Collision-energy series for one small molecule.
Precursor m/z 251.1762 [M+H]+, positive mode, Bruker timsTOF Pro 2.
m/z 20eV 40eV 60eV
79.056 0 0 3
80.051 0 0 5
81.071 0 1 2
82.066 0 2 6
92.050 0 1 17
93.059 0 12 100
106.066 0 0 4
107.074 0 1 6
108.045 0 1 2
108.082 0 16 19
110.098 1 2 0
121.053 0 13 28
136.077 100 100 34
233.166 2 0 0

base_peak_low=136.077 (C8H10NO+); base_peak_high=93.059 (C6H7N+)
formula: C14H22N2O2
smiles: CCc1c(C(=O)NCC2CCCC2O)ccn1C
name: 2-ethyl-N-{[(1R,2S)-2-hydroxycyclopentyl]methyl}-1-methyl-1H-pyrrole-3-carboxamide
